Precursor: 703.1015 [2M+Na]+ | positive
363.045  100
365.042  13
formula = C14H16N2O4S2
instrument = Bruker timsTOF Pro 2
collision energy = stepped 20/40/60 eV
ccs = 249.9
